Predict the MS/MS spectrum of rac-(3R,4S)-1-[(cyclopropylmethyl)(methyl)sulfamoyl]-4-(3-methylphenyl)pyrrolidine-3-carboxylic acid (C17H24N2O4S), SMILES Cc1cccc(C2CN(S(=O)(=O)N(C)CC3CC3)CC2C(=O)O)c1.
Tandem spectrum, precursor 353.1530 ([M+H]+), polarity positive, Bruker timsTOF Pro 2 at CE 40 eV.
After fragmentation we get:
tall: 222.058 [C11H12NO2S+], 131.086 [C10H11+], 159.081 [C11H11O+], 188.107 [C12H14NO+], 143.086 [C11H11+], 158.097 [C11H12N+], 149.042. medium: 151.022, 176.053 [C10H10NS+], 161.042, 160.112 [C11H14N+], 171.080 [C12H11O+].
Collision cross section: 180.9
